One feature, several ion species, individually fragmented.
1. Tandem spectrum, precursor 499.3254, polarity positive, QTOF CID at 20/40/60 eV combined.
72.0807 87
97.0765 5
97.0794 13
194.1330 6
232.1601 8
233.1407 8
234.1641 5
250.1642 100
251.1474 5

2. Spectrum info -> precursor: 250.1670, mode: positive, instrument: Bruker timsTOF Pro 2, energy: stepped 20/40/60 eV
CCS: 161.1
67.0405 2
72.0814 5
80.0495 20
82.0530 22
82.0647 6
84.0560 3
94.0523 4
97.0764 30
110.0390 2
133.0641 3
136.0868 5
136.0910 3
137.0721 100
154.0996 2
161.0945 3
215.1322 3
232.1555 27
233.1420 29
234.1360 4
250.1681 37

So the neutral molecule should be 249.1591 from 499.3254 as [2M+H]+, 249.1597 from 250.1670 as [M+H]+.
Which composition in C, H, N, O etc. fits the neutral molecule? C12H19N5O. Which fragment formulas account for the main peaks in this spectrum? from the [2M+H]+ precursor, 250.1642 C12H20N5O+, 233.1407 C12H17N4O+, 97.0765 C5H9N2+, 72.0807 C4H10N+. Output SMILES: CC(C)c1cc(-c2nc(C(N)C(C)C)no2)n[nH]1.
